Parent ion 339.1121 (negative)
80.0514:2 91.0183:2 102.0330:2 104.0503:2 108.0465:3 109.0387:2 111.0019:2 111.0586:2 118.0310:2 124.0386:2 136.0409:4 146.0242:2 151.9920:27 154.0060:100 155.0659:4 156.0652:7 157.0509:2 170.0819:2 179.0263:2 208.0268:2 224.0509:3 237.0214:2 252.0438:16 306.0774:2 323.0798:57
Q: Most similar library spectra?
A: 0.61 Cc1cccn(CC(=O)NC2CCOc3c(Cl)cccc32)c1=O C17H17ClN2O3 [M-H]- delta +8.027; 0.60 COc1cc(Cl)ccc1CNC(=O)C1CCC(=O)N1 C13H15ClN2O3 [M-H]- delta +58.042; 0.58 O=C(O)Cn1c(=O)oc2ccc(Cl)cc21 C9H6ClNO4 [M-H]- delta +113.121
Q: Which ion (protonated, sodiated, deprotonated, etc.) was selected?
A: [M-H]-
Q: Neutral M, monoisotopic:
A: 340.1190
Q: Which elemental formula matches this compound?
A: C16H21ClN2O4
Q: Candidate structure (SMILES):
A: COCCN1CC(C(=O)NCc2ccc(OC)c(Cl)c2)CC1=O
Q: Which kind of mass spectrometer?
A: Bruker timsTOF Pro 2
Q: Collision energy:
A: 40 eV
Q: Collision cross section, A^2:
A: 187.0
